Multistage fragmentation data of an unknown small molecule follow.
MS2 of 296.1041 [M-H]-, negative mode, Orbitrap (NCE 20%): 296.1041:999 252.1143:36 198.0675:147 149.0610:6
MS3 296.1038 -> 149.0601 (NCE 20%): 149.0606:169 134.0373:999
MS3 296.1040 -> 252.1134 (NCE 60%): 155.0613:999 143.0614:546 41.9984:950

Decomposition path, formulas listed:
C16H14N3O3- -(CO2)-> C15H14N3O-
Elemental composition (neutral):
C16H15N3O3
Elucidated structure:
O=C(NCC1(C(=O)O)CC1)c1ccc(-c2ccccn2)nc1
